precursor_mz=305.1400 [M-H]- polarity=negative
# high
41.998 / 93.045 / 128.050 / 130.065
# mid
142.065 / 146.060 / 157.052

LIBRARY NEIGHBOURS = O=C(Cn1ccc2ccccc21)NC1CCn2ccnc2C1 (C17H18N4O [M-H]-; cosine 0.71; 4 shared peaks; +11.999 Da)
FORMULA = C18H18N4O
NAME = 2-(1H-indol-3-yl)-N-[1-(pyridin-2-yl)azetidin-3-yl]acetamide
SMILES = O=C(Cc1c[nH]c2ccccc12)NC1CN(c2ccccn2)C1
INSTRUMENT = Orbitrap ID-X
COLLISION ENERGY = 60% (normalized)
